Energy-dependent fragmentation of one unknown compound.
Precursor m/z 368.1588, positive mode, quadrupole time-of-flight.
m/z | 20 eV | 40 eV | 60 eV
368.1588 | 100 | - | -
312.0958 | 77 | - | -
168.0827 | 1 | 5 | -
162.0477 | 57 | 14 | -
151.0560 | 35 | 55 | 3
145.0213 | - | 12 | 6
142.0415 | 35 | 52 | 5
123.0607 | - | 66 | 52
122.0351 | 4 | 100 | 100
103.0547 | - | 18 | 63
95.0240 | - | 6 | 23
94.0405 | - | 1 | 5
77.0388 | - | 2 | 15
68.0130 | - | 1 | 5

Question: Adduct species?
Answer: [M+H]+
Question: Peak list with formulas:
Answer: 312.0958 C14H13F3N3O2+; 162.0477 C5H6F2N3O+; 145.0213 C5H3F2N2O+; 142.0415 C5H5FN3O+; 123.0607 C8H8F+; 103.0547 C8H7+; 77.0388 C6H5+
Question: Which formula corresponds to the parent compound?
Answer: C18H20F3N3O2
Question: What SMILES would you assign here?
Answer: CC(C)Cn1ncc(C(=O)NC2c3cccc(F)c3OC2C)c1C(F)F
